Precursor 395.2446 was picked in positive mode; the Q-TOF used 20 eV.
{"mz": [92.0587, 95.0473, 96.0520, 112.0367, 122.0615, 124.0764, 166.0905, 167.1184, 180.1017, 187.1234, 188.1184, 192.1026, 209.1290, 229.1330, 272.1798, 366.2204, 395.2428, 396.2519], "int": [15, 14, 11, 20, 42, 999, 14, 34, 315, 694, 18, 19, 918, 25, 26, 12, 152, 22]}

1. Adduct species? [M+H]+
2. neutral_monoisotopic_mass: 394.2369
3. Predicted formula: C23H30N4O2
4. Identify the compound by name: 1-[3-(1-benzyl-3,5-dimethyl-1H-pyrazol-4-yl)morpholin-4-yl]-2-(piperidin-4-ylidene)ethan-1-one
5. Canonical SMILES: Cc1nn(Cc2ccccc2)c(C)c1C1COCCN1C(=O)C=C1CCNCC1
